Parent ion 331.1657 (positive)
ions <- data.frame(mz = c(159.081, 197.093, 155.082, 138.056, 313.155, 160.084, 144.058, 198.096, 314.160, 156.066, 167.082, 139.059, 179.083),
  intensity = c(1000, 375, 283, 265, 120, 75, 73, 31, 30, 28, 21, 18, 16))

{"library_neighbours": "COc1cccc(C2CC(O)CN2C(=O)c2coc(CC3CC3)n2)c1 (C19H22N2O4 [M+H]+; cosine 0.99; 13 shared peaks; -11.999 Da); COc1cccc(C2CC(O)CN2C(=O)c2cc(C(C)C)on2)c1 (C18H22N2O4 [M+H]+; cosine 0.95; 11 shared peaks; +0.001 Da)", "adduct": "[M+H]+", "neutral_mass": "330.1580", "candidate_formulas": "C18H22N2O4 (+1.4 ppm), C12H23N6O3P (+4.5 ppm), C16H27FN2S2 (-4.7 ppm), C13H22F4N2O3 (+5.4 ppm); 47 CHNOPSFCl formulas within 10 ppm", "formula": "C18H22N2O4", "fragments": "197.093 C9H13N2O3+, 159.081 C11H11O+, 155.082 C7H11N2O2+", "smiles": "CCCc1nc(C(=O)N2CC(O)CC2c2cccc(OC)c2)co1", "name": "5-(3-methoxyphenyl)-1-(2-propyl-1,3-oxazole-4-carbonyl)pyrrolidin-3-ol", "instrument": "Bruker timsTOF Pro 2", "collision_energy": "20 eV", "ccs": "259.3"}
